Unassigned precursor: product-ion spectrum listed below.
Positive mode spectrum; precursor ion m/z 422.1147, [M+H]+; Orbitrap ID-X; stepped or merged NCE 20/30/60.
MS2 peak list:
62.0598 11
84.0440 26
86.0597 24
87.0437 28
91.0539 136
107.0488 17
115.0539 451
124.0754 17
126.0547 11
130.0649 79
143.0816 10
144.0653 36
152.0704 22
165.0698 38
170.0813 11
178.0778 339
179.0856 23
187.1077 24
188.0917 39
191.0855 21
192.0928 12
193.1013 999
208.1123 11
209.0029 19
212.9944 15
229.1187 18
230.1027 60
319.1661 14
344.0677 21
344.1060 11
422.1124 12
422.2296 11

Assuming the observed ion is [M+H]+, M is 422.1147 - 1.0073 = 421.1074 Da.
Accurate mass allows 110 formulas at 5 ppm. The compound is C20H18F3N3O2S (+0.6 ppm, 12 rings plus double bonds).
Consistent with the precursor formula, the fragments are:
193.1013 C15H13+, loss of C5H6F3N3O2S
165.0698 C13H9+, loss of C7H10F3N3O2S
130.0649 C9H8N+, loss of C11H11F3N2O2S
115.0539 C9H7+, loss of C11H12F3N3O2S
91.0539 C7H7+, loss of C13H12F3N3O2S; benzyl/tropylium
Substructures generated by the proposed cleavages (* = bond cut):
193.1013 *Cc1ccccc1C(C*)c1ccccc1
165.0698 *c1ccccc1C(*)c1ccccc1
130.0649 *C1CN(*)Cc2ccccc21
Which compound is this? 2-{[1-methyl-3-(trifluoromethyl)-1H-pyrazol-4-yl]sulfonyl}-4-phenyl-1,2,3,4-tetrahydroisoquinoline, C20H18F3N3O2S, SMILES Cn1cc(S(=O)(=O)N2Cc3ccccc3C(c3ccccc3)C2)c(C(F)(F)F)n1.
